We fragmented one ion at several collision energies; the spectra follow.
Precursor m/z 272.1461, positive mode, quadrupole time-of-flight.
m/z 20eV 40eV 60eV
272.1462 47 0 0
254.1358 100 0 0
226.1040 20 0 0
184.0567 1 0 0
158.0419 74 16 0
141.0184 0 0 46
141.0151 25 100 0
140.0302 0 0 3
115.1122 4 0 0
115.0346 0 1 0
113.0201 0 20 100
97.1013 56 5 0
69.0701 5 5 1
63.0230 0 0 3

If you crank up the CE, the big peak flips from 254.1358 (C14H18F2NO+) to 113.0201 (C6H3F2+).
Identify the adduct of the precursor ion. [M+H]+. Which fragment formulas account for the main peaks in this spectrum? 254.1358 C14H18F2NO+; 226.1040 C12H14F2NO+; 158.0419 C7H6F2NO+; 141.0151 C7H3F2O+; 113.0201 C6H3F2+; 97.1013 C7H13+. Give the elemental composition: C14H19F2NO2. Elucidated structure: CC(C)(C)C(CCO)NC(=O)c1ccc(F)c(F)c1.
